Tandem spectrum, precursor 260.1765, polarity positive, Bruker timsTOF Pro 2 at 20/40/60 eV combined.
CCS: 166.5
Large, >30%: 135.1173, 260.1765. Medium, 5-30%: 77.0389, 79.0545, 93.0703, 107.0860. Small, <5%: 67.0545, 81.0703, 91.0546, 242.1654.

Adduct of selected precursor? [M+H]+. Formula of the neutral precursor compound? C15H21N3O. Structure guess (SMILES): Cc1cc(NC(=O)C23CC4CC(CC(C4)C2)C3)[nH]n1.
